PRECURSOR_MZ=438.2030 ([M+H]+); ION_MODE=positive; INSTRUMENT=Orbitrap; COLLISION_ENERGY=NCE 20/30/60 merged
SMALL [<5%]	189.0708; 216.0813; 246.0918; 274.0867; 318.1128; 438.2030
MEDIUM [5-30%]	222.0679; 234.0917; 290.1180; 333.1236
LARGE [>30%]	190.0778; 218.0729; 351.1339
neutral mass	437.1951
precursor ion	C24H28N3O5+
fragments	351.1339 C20H19N2O4+, 218.0729 C16H10O+, 190.0778 C15H10+
neutral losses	C4H9NO (morpholine) to 351.1339
formula	C24H27N3O5
rdbe	13
class	Benzene and substituted derivatives / Benzoic acids and derivatives
groups	amide; alcohol; tertiary amine; benzene ring; morpholine; alkyne
smiles	CC(O)C(NC(=O)c1ccc(C#Cc2ccc(CN3CCOCC3)cc2)cc1)C(=O)NO
